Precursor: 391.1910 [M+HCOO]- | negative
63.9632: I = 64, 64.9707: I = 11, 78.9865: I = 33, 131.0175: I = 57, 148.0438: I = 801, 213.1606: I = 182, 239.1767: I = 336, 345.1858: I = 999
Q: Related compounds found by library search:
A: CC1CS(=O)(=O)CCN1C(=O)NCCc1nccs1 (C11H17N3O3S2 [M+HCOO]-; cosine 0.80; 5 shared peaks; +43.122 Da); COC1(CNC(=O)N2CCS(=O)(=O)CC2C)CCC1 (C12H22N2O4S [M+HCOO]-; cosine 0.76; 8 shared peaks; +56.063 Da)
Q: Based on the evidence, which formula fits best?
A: C16H30N2O4S
Q: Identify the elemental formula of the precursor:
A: C17H31N2O6S-
Q: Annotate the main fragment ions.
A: 345.1858 C16H29N2O4S-; 239.1767 C13H23N2O2-; 148.0438 C5H10NO2S-
Q: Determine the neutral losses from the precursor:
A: CH2O2 (formic acid from the adduct) to 345.1858
Q: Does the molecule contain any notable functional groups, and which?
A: sulfone; urea
Q: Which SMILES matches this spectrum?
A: CCC(CC)C1CC(NC(=O)N2CCS(=O)(=O)CC2C)CCO1
Q: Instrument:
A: Bruker timsTOF Pro 2
Q: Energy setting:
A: stepped 20/40/60 eV
Q: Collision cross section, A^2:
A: 192.7
